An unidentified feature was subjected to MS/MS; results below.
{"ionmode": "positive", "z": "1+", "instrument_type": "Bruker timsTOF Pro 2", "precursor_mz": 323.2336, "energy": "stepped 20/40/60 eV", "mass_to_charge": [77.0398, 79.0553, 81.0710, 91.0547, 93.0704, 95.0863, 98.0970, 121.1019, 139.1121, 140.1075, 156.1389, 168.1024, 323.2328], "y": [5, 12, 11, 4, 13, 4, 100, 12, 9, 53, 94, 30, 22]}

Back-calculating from [M+H]+, 323.2336 - 1.0073 yields a neutral mass of 322.2263 Da.
Accurate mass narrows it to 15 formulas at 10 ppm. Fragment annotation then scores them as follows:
C18H30N2O3 +2.1 ppm, 92%
C12H31N6O2P +5.3 ppm, 78%
C11H27FN8O2 +6.9 ppm, 80%
C13H28F2N6O -9.1 ppm, 80%
C16H29F3N2O +9.7 ppm, 80%
Consensus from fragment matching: C18H30N2O3 (+2.1 ppm error, RDBE 5).
Subformula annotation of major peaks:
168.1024 C9H14NO2+, loss of C9H17NO
156.1389 C9H18NO+, loss of C9H13NO2
140.1075 C8H14NO+, loss of C10H17NO2
139.1121 C9H15O+, loss of C9H16N2O2
121.1019 C9H13+, loss of C9H18N2O3
98.0970 C6H12N+, loss of C12H19NO3
93.0704 C7H9+, loss of C11H22N2O3
81.0710 C6H9+, loss of C12H22N2O3
79.0553 C6H7+, loss of C12H24N2O3
Fragments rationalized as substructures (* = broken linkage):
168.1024 *C(=O)C(CC1CCC1)NC(C)=O
156.1389 *N1CCC12CCC(CO)CC2
140.1075 *C(CC1CCC1)NC(C)=O
139.1121 *CCC1(*)CCC(CO)CC1
Hence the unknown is C1CC(CC(NC(C)=O)C(=O)N2CCC23CCC(CO)CC3)C1, corresponding to C18H30N2O3.
